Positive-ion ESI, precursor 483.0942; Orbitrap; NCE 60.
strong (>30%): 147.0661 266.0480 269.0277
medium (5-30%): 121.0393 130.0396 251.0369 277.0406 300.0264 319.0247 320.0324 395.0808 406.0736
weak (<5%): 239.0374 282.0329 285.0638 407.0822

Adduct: [M+H]+
Candidate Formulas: C23H14ClF3N6O (-0.1 ppm), C19H21ClFN6O2PS (+2.6 ppm), C12H25Cl2FN8O3S2 (+3.5 ppm), C12H21F6N2O9P (-4.1 ppm), C14H28ClN2O10PS (-4.5 ppm); 247 CHNOPSFCl formulas within 5 ppm
Formula: C23H14ClF3N6O
Groups: benzene ring, pyridine, pyrimidine, trifluoromethyl, aryl chloride
Smiles: [O-][n+]1cccc(-c2nc3c(Cl)cccc3cc2C(Nc2ncnc3cccnc23)C(F)(F)F)c1
Name: Seletalisib
